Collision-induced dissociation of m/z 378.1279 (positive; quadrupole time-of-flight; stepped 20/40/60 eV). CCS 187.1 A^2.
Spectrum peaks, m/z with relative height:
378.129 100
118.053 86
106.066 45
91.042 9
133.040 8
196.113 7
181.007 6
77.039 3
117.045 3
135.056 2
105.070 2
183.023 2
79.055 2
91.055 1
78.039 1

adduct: [M+H]+
formula: C21H19N3O2S
smiles: O=S(=O)(c1c[nH]c2ncccc12)N(CCc1ccccc1)c1ccccc1
name: N-phenyl-N-(2-phenylethyl)-1H-pyrrolo[2,3-b]pyridine-3-sulfonamide
